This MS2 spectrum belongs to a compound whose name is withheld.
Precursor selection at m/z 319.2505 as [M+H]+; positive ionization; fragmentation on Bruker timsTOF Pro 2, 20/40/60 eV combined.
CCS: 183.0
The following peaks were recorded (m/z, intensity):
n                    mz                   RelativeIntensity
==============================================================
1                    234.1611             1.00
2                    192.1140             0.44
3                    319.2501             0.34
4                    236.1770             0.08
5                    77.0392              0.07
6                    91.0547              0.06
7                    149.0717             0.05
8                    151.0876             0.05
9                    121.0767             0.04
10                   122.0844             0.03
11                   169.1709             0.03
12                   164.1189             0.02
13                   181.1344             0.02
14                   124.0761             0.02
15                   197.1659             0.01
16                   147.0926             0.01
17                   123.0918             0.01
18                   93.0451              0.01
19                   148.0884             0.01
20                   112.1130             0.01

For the [M+H]+ case the neutral comes to 319.2505 - 1.0073 = 318.2432 Da.
The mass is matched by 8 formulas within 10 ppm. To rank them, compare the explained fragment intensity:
C18H30N4O +4.0 ppm, 99%
C11H27FN10 +8.8 ppm, 4%
C15H31FN4O2 +0.4 ppm, 3%
With C18H30N4O, the peak at m/z 149.0717 becomes C8H9N2O+; with C11H27FN10 it stays unassigned.
Highest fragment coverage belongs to C18H30N4O, which deviates by +4.0 ppm and has RDBE 6.
The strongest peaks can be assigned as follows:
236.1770 C13H22N3O+, loss of C5H9N
234.1611 C13H20N3O+, loss of piperidine (C5H11N)
192.1140 C10H14N3O+, loss of C8H17N
151.0876 C8H11N2O+, loss of C10H20N2
149.0717 C8H9N2O+, loss of C10H22N2
122.0844 C7H10N2+, loss of C11H21N2O
121.0767 C7H9N2+, loss of C11H22N2O
Rough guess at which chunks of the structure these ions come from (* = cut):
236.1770 *CCN(CCC)C(=O)c1cc(CC)nnc1C
234.1611 *CCN(CCC)C(=O)c1cc(CC)nnc1C
151.0876 *C(=O)c1cc(CC)nnc1C
149.0717 *C(=O)c1cc(CC)nnc1C
The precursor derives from 6-ethyl-3-methyl-N-[2-(piperidin-1-yl)ethyl]-N-propylpyridazine-4-carboxamide (C18H30N4O), SMILES CCCN(CCN1CCCCC1)C(=O)c1cc(CC)nnc1C.
